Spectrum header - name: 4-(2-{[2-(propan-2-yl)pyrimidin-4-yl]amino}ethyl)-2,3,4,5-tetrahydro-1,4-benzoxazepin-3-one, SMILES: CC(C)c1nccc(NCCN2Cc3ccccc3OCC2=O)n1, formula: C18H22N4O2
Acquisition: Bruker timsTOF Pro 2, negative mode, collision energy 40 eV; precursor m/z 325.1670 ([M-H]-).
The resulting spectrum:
Major: 136.0879 | Moderate: 106.0420 / 107.0500 / 134.0608 / 150.1032 / 177.1147 | Minor: 118.0262 / 137.0866 / 146.0601
